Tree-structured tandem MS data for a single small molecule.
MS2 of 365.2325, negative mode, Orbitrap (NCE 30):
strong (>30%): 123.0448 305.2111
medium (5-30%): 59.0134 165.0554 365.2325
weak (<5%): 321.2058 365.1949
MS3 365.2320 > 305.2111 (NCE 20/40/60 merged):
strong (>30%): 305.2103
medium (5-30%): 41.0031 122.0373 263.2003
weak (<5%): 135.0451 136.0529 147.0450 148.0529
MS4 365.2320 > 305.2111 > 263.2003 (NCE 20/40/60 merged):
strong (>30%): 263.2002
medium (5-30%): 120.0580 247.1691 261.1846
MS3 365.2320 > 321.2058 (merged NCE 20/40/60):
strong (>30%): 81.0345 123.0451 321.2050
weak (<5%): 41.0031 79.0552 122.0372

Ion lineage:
C21H33O5- -(C2H4O2)-> C19H29O3- -(C2H2O)-> C17H27O2-
C21H33O5- -(C2H4O)-> C19H29O4-
ADDUCT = [M-H]-
FORMULA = C21H34O5
CLASS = Fatty Acyls / Fatty alcohols
SMILES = CC(=O)OC(CCCCCCCCCC(C)O)Cc1cc(O)cc(O)c1
